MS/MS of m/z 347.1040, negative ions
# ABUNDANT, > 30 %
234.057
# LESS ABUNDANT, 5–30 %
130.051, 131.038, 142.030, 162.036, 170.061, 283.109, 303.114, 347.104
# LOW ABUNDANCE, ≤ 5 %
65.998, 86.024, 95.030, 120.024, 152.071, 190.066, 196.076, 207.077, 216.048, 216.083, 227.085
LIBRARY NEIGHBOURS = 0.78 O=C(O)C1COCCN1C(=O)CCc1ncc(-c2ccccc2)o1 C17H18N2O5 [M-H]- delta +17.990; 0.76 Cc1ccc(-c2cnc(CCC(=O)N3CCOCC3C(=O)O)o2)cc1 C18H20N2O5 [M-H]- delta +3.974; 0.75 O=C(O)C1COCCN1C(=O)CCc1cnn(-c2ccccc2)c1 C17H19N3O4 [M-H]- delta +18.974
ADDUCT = [M-H]-
NEUTRAL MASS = 348.1121
CANDIDATE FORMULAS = C17H17FN2O5 (-2.5 ppm), C13H21FN4O2S2 (+6.6 ppm), C8H22ClFN8S2 (+9.0 ppm), C15H19ClF6 (+9.6 ppm); 99 CHNOPSFCl formulas within 10 ppm
FORMULA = C17H17FN2O5
FRAGMENTS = 303.114 C16H16FN2O3-, 170.061 C11H8NO-, 162.036 C9H5FNO-, 142.030 C9H4NO-, 130.051 C5H8NO3-
GROUPS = carboxylic acid; amide; benzene ring; morpholine; aryl fluoride
SMILES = O=C(O)C1COCCN1C(=O)CCc1ncc(-c2ccccc2F)o1
INSTRUMENT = Bruker timsTOF Pro 2
COLLISION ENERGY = 20/40/60 eV combined
CCS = 180.0
